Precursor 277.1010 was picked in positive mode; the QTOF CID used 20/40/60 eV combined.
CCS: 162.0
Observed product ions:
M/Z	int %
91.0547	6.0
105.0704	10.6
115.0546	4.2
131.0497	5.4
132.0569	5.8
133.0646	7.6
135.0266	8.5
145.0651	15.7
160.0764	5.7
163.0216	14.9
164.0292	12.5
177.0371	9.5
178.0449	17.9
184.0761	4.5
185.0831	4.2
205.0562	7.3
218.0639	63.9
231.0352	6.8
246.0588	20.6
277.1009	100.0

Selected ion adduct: [M+H]+. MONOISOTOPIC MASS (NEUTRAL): 276.0932. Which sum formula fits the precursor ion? C14H17N2O2S+. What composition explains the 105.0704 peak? C8H9+. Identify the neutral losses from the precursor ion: CH5N (methylamine) to 246.0588. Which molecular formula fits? C14H16N2O2S. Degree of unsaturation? 8. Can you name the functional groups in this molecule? amide; methoxy; benzene ring; thiazole. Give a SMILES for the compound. CNC(=O)Cc1nc(-c2ccc(C)cc2OC)cs1. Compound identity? 2-[4-(2-methoxy-4-methylphenyl)-1,3-thiazol-2-yl]-N-methylacetamide.
